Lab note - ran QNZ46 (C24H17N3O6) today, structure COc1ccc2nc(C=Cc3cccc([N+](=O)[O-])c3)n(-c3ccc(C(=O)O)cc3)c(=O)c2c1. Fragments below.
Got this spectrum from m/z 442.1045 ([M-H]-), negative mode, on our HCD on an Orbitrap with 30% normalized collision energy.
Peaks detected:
122.0238: 8% (C6H4NO2-) / 353.0909: 13% (C22H13N2O3-) / 366.0867: 19% (C22H12N3O3-) / 367.1059: 8% (C23H15N2O3-) / 368.1154: 29% (C23H16N2O3-) / 383.0896: 100% / 398.1131: 19% (C23H16N3O4-) / 400.1056: 9%
